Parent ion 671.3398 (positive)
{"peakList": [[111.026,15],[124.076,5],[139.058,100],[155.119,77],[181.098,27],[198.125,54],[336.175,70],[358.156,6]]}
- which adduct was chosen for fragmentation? [2M+H]+
- What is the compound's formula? C17H25N3O2S
- Which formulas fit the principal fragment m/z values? 198.125 C9H16N3O2+, 155.119 C8H15N2O+, 139.058 C8H11S+
- Can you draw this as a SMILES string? CCC(NC(=O)N1CCCC2C(=O)N(C)CC21)c1csc(C)c1
- Instrument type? Bruker timsTOF Pro 2
- Energy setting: 20/40/60 eV combined
- Collision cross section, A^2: 248.6
